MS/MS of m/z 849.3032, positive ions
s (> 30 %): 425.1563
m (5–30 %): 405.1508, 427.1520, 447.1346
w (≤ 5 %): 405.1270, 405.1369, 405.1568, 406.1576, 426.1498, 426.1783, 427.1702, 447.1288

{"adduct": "[2M+H]+", "formula": "C21H21FN6OS", "instrument": "Bruker timsTOF Pro 2", "collision_energy": "20 eV", "ccs": "277.1"}
